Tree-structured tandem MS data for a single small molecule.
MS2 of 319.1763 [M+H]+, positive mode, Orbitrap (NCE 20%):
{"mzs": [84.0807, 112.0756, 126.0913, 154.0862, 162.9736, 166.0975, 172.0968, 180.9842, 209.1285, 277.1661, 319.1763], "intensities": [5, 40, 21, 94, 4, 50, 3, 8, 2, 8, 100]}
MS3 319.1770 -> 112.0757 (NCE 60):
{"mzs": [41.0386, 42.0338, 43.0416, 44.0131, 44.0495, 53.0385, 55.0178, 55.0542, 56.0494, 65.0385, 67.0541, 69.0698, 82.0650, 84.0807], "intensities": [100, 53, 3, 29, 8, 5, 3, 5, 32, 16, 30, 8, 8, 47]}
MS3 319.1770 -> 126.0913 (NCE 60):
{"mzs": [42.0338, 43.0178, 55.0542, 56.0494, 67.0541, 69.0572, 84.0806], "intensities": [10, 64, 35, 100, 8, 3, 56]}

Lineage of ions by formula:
C16H23N4O3+ -(C10H13N3O2)-> C6H10NO+
C16H23N4O3+ -(C9H11N3O2)-> C7H12NO+
FORMULA	C16H22N4O3
SMILES	CC(=O)N1CCCC(C(=O)Nc2cc(C(=O)N(C)C)ccn2)C1
